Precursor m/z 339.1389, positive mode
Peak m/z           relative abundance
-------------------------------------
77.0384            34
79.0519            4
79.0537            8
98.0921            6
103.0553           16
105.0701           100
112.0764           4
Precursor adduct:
[M+H]+
Which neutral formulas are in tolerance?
C13H21ClF2N4O2 (-1.4 ppm), C16H28ClFS2 (+3.3 ppm), C16H22N2O4S (+4.7 ppm), C10H22ClF3N4O3 (-4.8 ppm), C8H21F3N6O3S (-9.4 ppm); 64 CHNOPSFCl formulas within 10 ppm
Determine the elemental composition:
C16H22N2O4S
Deduce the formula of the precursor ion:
C16H23N2O4S+
Which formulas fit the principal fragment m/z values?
112.0764 C6H10NO+, 105.0701 C8H9+, 103.0553 C8H7+, 79.0537 C6H7+, 77.0384 C6H5+
Any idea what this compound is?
1-{2-[(2-methylphenyl)methanesulfonyl]acetyl}piperidine-4-carboxamide
Output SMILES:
Cc1ccccc1CS(=O)(=O)CC(=O)N1CCC(C(N)=O)CC1
Instrument:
Bruker timsTOF Pro 2
CE:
60 eV
CCS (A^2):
173.0
